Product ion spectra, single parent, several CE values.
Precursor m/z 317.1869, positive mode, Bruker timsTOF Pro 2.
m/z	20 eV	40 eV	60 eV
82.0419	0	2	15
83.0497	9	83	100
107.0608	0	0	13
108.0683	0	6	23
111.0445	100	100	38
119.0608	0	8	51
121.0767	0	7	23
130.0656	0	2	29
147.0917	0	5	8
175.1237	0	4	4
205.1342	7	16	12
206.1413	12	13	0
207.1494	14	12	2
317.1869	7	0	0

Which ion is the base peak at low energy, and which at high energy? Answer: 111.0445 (C6H7O2+) and 83.0497 (C5H7O+), respectively.
1. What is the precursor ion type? [M+H]+
2. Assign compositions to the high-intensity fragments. 207.1494 C12H19N2O+; 206.1413 C12H18N2O+; 205.1342 C12H17N2O+; 130.0656 C9H8N+; 121.0767 C7H9N2+; 119.0608 C7H7N2+; 111.0445 C6H7O2+; 108.0683 C6H8N2+
3. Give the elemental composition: C18H24N2O3
4. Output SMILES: OCc1ccc(CNc2ccccc2N2CCC(CO)CC2)o1
